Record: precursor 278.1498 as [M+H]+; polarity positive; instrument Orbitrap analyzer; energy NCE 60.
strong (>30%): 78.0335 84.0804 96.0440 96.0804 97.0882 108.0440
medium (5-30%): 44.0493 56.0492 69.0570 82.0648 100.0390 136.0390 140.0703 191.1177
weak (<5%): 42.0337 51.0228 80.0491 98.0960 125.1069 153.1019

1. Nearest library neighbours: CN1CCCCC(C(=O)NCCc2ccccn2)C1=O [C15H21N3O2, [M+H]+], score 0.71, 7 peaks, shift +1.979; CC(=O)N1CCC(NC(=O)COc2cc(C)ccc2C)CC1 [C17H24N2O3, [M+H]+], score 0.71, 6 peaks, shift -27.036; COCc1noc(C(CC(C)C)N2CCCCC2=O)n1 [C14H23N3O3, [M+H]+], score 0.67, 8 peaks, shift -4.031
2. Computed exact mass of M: 277.1426
3. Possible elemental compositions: C12H21F2N3S (+0.4 ppm), C14H19N3O3 (-0.4 ppm), C9H19F4N3O2 (+4.3 ppm); 6 CHNOPSFCl formulas within 5 ppm
4. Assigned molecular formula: C14H19N3O3
5. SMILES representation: CNC(=O)C1CCCCN1C(=O)COc1cccnc1
